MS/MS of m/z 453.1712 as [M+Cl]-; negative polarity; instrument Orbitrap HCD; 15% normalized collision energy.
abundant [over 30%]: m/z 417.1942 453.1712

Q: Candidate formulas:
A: C21H27FN4O4 (+0.4 ppm), C15H36FN4O2PS2 (+4.0 ppm), C17H36Cl2N2O5 (+4.0 ppm); 61 CHNOPSFCl formulas within 5 ppm
Q: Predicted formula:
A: C21H27FN4O4
Q: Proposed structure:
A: O=C(CN1CCC2(CC1)NC(=O)N(Cc1ccc(F)cc1)C2=O)NCC1CCCO1
